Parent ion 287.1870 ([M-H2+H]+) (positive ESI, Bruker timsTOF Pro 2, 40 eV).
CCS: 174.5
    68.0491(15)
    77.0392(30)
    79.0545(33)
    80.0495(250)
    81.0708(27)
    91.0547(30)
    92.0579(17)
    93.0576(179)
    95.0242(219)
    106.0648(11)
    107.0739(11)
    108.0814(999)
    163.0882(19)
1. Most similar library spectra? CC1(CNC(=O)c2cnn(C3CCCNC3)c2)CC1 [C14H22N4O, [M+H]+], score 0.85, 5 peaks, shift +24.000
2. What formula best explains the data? C16H24N4O
3. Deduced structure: C(=O)(NC1(C2CCNC2)CC1)c1ccnn1C1CCCC1
4. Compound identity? 1-cyclopentyl-N-[1-(pyrrolidin-3-yl)cyclopropyl]-1H-pyrazole-5-carboxamide
